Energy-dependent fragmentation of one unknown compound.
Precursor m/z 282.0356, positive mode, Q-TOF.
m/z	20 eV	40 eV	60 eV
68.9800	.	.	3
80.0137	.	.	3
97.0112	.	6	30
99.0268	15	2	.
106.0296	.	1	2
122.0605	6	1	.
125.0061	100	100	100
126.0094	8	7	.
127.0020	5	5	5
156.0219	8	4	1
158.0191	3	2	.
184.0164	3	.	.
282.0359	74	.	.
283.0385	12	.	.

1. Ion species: [M+H]+
2. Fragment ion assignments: 125.0061 C6H5OS+, 99.0268 C5H7S+, 97.0112 C5H5S+
3. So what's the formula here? C13H12ClNO2S
4. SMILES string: c1(OC)ccc(NC(=O)c2ccc(C)s2)cc1Cl
